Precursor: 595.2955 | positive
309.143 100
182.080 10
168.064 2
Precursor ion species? [2M+Na]+
Monoisotopic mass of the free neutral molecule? 286.1529
Which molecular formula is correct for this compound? C13H22N2O5
Peak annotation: 309.143 C13H22N2NaO5+, 182.080 C7H13NNaO3+
RDB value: 4
Inferred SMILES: C1(CC(=O)O)COCCN1C(=O)CNC(=O)C(C)(C)C
Which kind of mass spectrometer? Bruker timsTOF Pro 2
Collision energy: 20/40/60 eV combined
CCS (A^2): 231.8
